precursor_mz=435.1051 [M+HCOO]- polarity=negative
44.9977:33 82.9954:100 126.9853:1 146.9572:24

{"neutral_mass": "390.1072", "formula": "C19H22N2O3S2", "smiles": "O=C(Nc1ccc2c(c1)CCCN2S(=O)(=O)c1cccs1)C1CCCC1", "instrument": "Orbitrap ID-X", "collision_energy": "NCE 60"}
